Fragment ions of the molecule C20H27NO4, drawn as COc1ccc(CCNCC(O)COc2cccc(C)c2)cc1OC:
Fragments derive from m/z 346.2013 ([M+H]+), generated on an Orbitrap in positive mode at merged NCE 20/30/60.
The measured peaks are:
**high** 165.0909 [C10H13O2+]
**mid** 79.0541 [C6H7+] / 103.0541 [C8H7+] / 105.0698 [C8H9+] / 133.0648 [C9H9O+] / 134.0726 [C9H10O+] / 135.0440 [C8H7O2+] / 150.0675 [C9H10O2+] / 346.2007 [C20H28NO4+]
**low** 91.0541 [C7H7+] / 107.0491 [C7H7O+] / 118.0413 [C8H6O+] / 119.0491 [C8H7O+] / 120.0569 [C8H8O+] / 121.0647 [C8H9O+] / 135.0804 [C9H11O+]
